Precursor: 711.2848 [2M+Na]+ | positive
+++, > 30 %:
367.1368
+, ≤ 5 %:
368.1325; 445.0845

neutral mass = 344.1485
formula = C17H20N4O4
rdbe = 10
instrument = Bruker timsTOF Pro 2
collision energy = stepped 20/40/60 eV
ccs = 253.6
